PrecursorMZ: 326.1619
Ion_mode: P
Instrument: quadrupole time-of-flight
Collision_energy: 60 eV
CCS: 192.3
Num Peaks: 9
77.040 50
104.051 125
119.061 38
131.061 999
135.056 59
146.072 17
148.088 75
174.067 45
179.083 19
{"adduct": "[M+H]+", "neutral_mass": "325.1539", "candidate_formulas": "C12H22F3N5S (-0.5 ppm), C11H25Cl2N7 (-0.7 ppm), C17H19N5O2 (+2.3 ppm), C15H18F3N5 (+9.8 ppm); 31 CHNOPSFCl formulas within 10 ppm", "formula": "C17H19N5O2", "precursor_ion": "C17H20N5O2+", "fragments": "148.088 C8H10N3+, 135.056 C7H7N2O+, 131.061 C8H7N2+", "smiles": "CC1Cc2c(C(=O)NCc3ccc4[nH]cnc4c3)n[nH]c2C(C)O1"}
